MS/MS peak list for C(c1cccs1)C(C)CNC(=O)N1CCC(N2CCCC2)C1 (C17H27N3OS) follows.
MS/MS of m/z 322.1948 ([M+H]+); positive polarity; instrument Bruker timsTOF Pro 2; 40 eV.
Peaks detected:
82.066 5 C5H8N+
96.082 6 C6H10N+
113.108 33 C6H13N2+
124.113 15 C8H14N+
139.087 100 C7H11N2O+
141.139 10 C8H17N2+
167.119 40 C9H15N2O+
CCS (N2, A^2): 175.8
